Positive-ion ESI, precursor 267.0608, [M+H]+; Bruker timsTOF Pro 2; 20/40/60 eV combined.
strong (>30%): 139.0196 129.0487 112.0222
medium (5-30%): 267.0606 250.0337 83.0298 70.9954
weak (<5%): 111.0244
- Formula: C12H11FN2O2S
- Losses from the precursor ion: H3N (ammonia) to 250.0337
- Elucidated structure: Cc1nc(CNC(=O)c2c(O)cccc2F)cs1
